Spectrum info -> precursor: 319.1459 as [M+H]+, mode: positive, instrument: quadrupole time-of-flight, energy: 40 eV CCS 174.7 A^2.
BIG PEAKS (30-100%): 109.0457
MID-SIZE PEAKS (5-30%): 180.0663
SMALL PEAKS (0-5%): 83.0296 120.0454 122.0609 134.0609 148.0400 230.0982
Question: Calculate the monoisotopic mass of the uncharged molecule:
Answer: 318.1380
Question: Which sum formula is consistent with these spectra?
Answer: C17H19FN2O3
Question: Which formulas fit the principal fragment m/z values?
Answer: 180.0663 C9H10NO3+, 109.0457 C7H6F+
Question: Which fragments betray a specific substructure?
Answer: 109.0457 = fluorobenzyl
Question: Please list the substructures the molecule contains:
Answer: ester; amide; methoxy; benzene ring; aryl fluoride
Question: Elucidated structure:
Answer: COC(=O)c1c(C)[nH]c(C(=O)N(C)Cc2ccc(F)cc2)c1C
Question: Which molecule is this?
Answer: methyl 5-{[(4-fluorophenyl)methyl](methyl)carbamoyl}-2,4-dimethyl-1H-pyrrole-3-carboxylate
